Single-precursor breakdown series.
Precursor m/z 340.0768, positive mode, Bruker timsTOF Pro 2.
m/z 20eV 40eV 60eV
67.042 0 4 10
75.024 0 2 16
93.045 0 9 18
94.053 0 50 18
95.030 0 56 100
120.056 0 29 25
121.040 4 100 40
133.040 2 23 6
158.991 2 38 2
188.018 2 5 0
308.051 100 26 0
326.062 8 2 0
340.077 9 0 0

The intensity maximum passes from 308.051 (C13H11FN3O3S+) at low energy to 95.030 (C6H4F+) at high energy.
Question: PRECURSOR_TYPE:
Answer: [M+H]+
Question: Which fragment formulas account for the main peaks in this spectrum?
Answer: 308.051 C13H11FN3O3S+, 158.991 C6H4FO2S+, 133.040 C7H5N2O+, 121.040 C6H5N2O+, 120.056 C6H6N3+, 95.030 C6H4F+, 94.053 C5H6N2+
Question: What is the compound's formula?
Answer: C14H14FN3O4S
Question: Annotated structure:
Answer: COC(=O)c1cc(C2CN(S(=O)(=O)c3cccc(F)c3)C2)n[nH]1
